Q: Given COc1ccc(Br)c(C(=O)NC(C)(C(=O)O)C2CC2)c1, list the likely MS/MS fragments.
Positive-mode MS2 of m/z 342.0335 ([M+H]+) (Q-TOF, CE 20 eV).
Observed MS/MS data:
84.0809 30 C5H10N+
113.0600 24 C6H9O2+
186.9751 28 C7H8BrO+
212.9548 999 C8H6BrO2+
229.9816 342 C8H9BrNO2+
296.0273 104 C13H15BrNO2+
342.0341 120 C14H17BrNO4+
